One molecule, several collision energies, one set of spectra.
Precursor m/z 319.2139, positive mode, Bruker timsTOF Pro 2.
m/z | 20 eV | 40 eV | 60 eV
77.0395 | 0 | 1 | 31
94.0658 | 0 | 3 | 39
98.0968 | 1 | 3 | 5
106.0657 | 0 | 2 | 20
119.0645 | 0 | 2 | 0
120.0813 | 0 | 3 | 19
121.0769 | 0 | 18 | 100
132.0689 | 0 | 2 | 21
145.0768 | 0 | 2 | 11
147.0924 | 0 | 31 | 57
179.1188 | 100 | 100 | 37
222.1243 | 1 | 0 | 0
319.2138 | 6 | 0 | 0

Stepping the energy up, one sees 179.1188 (C10H15N2O+) lose its lead to 121.0769 (C7H9N2+).
Question: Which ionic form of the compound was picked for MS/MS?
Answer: [M+H]+
Question: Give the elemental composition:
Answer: C17H26N4O2
Question: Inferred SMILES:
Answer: COCCn1cc2c(n1)C(NC(=O)N1CCC=C(C)C1)CCC2
